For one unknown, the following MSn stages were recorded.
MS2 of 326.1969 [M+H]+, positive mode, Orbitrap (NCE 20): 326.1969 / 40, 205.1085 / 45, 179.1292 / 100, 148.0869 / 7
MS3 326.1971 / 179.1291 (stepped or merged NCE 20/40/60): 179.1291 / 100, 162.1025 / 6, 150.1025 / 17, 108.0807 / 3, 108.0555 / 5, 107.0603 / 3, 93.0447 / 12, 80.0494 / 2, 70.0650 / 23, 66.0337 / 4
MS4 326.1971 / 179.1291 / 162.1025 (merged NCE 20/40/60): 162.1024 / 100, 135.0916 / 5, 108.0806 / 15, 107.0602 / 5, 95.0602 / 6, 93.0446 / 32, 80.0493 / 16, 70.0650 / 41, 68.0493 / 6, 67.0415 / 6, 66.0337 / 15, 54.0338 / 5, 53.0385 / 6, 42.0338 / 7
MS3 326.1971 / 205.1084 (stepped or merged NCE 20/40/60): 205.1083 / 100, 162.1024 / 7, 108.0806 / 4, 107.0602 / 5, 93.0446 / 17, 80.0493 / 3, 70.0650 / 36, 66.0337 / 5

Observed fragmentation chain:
C18H24N5O+, minus C9H9NO gives C9H15N4+, minus H3N gives C9H12N3+
C18H24N5O+, minus C8H11N gives C10H13N4O+
Neutral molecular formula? C18H23N5O. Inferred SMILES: Cc1ccc(NC(=O)NCc2nccc(N3CCCC3)n2)c(C)c1.
